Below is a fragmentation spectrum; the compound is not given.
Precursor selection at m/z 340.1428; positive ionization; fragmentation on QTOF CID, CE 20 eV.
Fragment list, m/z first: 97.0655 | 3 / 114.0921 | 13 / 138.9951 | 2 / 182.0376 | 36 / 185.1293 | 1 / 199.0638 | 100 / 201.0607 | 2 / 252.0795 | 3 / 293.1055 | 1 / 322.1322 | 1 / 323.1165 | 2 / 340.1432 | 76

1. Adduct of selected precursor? [M+H]+
2. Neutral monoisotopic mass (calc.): 339.1350
3. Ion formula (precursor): C16H23ClN3O3+
4. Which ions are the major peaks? 199.0638 C9H12ClN2O+, 182.0376 C9H9ClNO+, 114.0921 C6H12NO+
5. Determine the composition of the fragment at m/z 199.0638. C9H12ClN2O+
6. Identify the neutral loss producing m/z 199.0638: C7H11NO2
7. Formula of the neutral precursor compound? C16H22ClN3O3
8. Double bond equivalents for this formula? 7
9. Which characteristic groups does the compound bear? amide; primary amine; benzene ring; aryl chloride
10. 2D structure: NC(C(=O)NCCNC(=O)c1ccc(Cl)cc1)C1CCOCC1
